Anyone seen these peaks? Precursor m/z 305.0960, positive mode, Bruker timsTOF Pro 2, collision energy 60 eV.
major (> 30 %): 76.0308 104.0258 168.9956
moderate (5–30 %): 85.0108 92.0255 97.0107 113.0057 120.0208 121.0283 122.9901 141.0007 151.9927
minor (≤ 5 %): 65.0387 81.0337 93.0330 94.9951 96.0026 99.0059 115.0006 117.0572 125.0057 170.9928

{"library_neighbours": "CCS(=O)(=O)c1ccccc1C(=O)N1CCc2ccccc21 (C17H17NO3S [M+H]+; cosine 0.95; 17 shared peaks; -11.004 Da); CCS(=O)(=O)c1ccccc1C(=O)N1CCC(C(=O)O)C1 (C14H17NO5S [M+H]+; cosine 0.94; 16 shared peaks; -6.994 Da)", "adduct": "[M+H]+", "candidate_formulas": "C15H16N2O3S (+1.8 ppm), C12H14F2N2O5 (+5.4 ppm), C15H19ClF2S (+7.6 ppm); 59 CHNOPSFCl formulas within 10 ppm", "formula": "C15H16N2O3S", "fragments": "168.9956 C7H5O3S+; 104.0258 C7H4O+; 76.0308 C6H4+", "smiles": "CCS(=O)(=O)c1ccccc1C(=O)N(C)c1ccccn1"}
